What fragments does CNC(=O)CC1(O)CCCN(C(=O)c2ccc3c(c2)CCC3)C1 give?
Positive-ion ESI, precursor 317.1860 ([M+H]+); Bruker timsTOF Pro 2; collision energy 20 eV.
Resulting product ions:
M/Z	Intensity
82.0651	5
96.0812	10
126.0917	3
137.1076	3
138.0920	3
145.0654	100
155.1185	95
268.1332	4
299.1758	49
317.1865	61
